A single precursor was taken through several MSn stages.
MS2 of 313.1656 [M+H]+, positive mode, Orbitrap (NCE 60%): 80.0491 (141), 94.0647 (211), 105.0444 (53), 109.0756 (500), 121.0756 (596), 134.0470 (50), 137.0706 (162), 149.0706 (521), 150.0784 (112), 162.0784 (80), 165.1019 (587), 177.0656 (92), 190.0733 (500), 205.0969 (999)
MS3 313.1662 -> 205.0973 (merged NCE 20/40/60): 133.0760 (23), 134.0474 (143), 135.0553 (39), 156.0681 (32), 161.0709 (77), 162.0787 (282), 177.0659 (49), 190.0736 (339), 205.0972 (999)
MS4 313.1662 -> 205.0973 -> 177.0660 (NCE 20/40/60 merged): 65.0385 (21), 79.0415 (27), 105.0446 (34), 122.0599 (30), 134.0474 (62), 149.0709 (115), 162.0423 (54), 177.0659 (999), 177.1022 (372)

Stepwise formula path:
C17H21N4O2+ -(C6H8N2)-> C11H13N2O2+ -(C2H4)-> C9H9N2O2+
Formula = C17H20N4O2
Smiles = COc1cnc2c(c1)CCCN2C(=O)C1CC1c1ccnn1C
